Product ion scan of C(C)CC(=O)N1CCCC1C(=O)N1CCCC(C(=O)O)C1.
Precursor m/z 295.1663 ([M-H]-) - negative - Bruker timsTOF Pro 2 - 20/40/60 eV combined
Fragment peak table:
S (> 30 %): 181.135 / 251.178 / 295.168 | M (5–30 %): 113.072 / 225.124 | W (≤ 5 %): 128.072
